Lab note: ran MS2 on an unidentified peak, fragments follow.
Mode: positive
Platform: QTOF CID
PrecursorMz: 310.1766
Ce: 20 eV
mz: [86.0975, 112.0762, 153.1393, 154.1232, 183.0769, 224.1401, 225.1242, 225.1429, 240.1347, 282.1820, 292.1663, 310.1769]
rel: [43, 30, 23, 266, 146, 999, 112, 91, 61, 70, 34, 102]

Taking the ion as [M+H]+, the neutral mass is 310.1766 - 1.0073 = 309.1693 Da.
Candidate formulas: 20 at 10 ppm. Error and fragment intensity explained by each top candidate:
C15H23N3O4 +1.5 ppm, 93%
C13H25F2N3OS +2.2 ppm, 44%
C10H24ClN7O2 +4.3 ppm, 93%
C9H24N7O3P +4.8 ppm, 85%
Rather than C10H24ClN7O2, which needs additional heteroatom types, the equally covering C15H23N3O4 is selected (+1.5 ppm, RDBE 6).
Fragment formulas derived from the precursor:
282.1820 C14H24N3O3+, loss of carbon monoxide (CO)
225.1242 C11H17N2O3+, loss of C4H7NO
224.1401 C11H18N3O2+, loss of C4H6O2
183.0769 C8H11N2O3+, loss of C7H13NO
154.1232 C9H16NO+, loss of C6H8N2O3
Matched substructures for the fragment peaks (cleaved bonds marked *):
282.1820 *N(CCC)CCN(C(=O)c1cc(COC)on1)C(*)(C)C
225.1242 *CCN(C(=O)c1cc(COC)on1)C(*)(C)C
183.0769 *CCN(*)C(=O)c1cc(COC)on1
154.1232 *CCN(CCC)C(=O)C(*)(C)C
Best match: CCCN1CCN(C(=O)c2cc(COC)on2)C(C)(C)C1=O [C15H23N3O4]
